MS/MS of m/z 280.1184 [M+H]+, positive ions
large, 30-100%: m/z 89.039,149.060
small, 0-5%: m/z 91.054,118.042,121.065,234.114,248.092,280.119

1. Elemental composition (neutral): C14H17NO5
2. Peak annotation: 149.060 C9H9O2+; 89.039 C7H5+
3. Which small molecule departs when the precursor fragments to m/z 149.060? C5H9NO3
4. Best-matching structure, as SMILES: COCc1ccc(C(=O)N2CCOC(C(=O)O)C2)cc1
5. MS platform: Bruker timsTOF Pro 2
6. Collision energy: 20/40/60 eV combined
